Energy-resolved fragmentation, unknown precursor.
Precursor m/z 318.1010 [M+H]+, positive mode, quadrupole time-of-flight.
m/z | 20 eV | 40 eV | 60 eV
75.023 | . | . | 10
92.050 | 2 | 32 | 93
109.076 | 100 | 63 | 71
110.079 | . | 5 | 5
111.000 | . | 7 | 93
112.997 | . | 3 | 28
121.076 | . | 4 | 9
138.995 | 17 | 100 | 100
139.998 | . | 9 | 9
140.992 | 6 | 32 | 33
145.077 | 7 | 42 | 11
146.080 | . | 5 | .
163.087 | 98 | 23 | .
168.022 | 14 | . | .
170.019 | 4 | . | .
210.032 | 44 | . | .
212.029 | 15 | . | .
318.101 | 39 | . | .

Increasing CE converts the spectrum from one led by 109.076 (C6H9N2+) to one led by 138.995 (C7H4ClO+).
FRAGMENTS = 210.032 C10H9ClNO2+; 168.022 C8H7ClNO+; 163.087 C9H11N2O+; 145.077 C9H9N2+; 138.995 C7H4ClO+; 111.000 C6H4Cl+; 109.076 C6H9N2+; 92.050 C6H6N+
FORMULA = C16H16ClN3O2
SMILES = Cc1ccc(NC(=O)CCNC(=O)c2ccc(Cl)cc2)nc1
